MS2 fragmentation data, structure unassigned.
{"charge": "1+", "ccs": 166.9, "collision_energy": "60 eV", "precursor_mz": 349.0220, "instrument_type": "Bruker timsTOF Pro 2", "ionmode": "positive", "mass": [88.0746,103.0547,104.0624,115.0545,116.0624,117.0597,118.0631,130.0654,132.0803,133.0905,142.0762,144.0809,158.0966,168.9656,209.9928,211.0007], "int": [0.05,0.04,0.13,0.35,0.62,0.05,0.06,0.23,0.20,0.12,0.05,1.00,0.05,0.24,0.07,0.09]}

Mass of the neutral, [M+H]+ basis: 349.0220 - 1.0073 = 348.0147 Da
Elemental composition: C12H17BrN2O3S, +1.1 ppm, RDBE 5.
Reading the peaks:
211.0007 C9H10BrN+, loss of C3H8NO3S
209.9928 C9H9BrN+, loss of C3H9NO3S
168.9656 C7H6Br+, loss of C5H12N2O3S
144.0809 C10H10N+, loss of C2H8BrNO3S
116.0624 C9H8+, loss of C3H10BrN2O3S
115.0545 C9H7+, loss of C3H11BrN2O3S
104.0624 C8H8+, loss of C4H10BrN2O3S
Putative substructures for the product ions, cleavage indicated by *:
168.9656 *C(*)c1ccc(Br)cc1
Confirmed: c1cc(Br)ccc1C1OCCN(S(=O)(=O)NC)C1C (C12H17BrN2O3S).
